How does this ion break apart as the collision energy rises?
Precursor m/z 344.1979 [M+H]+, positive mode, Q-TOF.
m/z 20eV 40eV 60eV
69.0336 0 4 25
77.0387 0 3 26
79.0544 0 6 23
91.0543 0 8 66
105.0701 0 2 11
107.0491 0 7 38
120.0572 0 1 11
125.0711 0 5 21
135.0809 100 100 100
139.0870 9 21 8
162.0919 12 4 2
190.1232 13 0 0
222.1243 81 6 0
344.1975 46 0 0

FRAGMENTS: 222.1243 C11H16N3O2+; 190.1232 C12H16NO+; 162.0919 C10H12NO+; 135.0809 C9H11O+; 125.0711 C6H9N2O+; 120.0572 C6H6N3+; 107.0491 C7H7O+; 105.0701 C8H9+
FORMULA: C19H25N3O3
SMILES: CC1CC1c1ccc(CN(Cc2cc(=O)n(C)c(=O)n2C)C2CC2)o1
